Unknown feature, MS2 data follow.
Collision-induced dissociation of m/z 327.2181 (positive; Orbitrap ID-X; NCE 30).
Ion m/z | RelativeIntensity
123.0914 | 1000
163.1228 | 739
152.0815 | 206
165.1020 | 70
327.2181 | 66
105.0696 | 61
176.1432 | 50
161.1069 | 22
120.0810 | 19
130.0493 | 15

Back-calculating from [M+H]+, 327.2181 - 1.0073 yields a neutral mass of 326.2108 Da.
10 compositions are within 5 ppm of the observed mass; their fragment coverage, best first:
C19H26N4O +0.5 ppm, 99%
C16H27FN4O2 -3.0 ppm, 99%
C17H31N2O2P -4.6 ppm, 90%
C9H24F2N10O +1.7 ppm, 37%
C11H28ClFN8 -0.4 ppm, 6%
Tie-break: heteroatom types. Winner C19H26N4O (+0.5 ppm, RDBE 9); runner-up C16H27FN4O2 needs more element kinds.
Product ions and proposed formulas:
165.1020 C9H13N2O+, loss of C10H14N2
163.1228 C10H15N2+, loss of C9H12N2O
123.0914 C7H11N2+, loss of C12H16N2O
105.0696 C8H9+, loss of C11H18N4O
This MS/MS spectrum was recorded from Cc1n[nH]c(C)c1C(C)CC(=O)N1CCN(c2ccccc2)CC1, which has the formula C19H26N4O.
